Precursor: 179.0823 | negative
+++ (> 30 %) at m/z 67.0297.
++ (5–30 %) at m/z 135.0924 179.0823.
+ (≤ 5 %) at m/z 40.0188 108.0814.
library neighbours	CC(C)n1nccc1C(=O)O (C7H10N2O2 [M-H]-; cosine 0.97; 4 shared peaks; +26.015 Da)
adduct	[M-H]-
candidate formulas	C9H12N2O2 (-1.7 ppm), C4H13ClN6 (+3.1 ppm)
formula	C9H12N2O2
precursor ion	C9H11N2O2-
groups	carboxylic acid; pyrazole
smiles	O=C(O)c1ccnn1C1CCCC1
instrument	Orbitrap ID-X
collision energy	stepped or merged NCE 15/20/60
